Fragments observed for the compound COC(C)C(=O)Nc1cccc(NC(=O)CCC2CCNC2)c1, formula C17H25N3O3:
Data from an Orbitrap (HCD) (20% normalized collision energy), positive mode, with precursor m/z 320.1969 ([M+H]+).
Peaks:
**HIGH (> 30 %)** 126.091 [C7H12NO+]	320.197 [C17H26N3O3+]
**MID (5–30 %)** 288.171 [C16H22N3O2+]	82.065 [C5H8N+]	143.118 [C7H15N2O+]	195.112 [C10H15N2O2+]
**LOW (≤ 5 %)** 146.059 [C9H8NO+]	250.123	127.086 [C6H11N2O+]	155.044	194.073
